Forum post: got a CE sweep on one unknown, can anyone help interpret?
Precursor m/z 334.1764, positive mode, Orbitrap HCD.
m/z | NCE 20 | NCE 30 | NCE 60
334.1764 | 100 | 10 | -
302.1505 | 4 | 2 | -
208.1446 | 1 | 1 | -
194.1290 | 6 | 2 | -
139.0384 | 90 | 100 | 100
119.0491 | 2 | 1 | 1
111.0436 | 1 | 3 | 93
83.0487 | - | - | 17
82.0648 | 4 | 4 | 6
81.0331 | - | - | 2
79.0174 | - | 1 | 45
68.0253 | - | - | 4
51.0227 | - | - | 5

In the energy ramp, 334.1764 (C17H24N3O4+) starts as the base peak and 139.0384 (C7H7O3+) ends as it.
Question: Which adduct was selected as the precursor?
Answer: [M+H]+
Question: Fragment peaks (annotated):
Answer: 139.0384 C7H7O3+, 111.0436 C6H7O2+, 83.0487 C5H7O+, 79.0174 C5H3O+
Question: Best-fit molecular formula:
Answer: C17H23N3O4
Question: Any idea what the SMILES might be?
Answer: COC(=O)c1ccc(CN2CCC(c3nnc(C(C)C)o3)CC2)o1
